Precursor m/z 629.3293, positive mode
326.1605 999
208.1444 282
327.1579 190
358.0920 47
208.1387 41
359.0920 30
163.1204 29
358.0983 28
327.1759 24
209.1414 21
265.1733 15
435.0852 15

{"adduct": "[2M+Na]+", "formula": "C15H21N5O2", "fragments": "208.1444 C11H18N3O+", "smiles": "CN(C)C(=O)N1CCN(C(=O)c2cc(C#N)c[nH]2)C(C)(C)C1", "name": "4-(4-cyano-1H-pyrrole-2-carbonyl)-N,N,3,3-tetramethylpiperazine-1-carboxamide", "instrument": "Bruker timsTOF Pro 2", "collision_energy": "40 eV", "ccs": "245.6"}
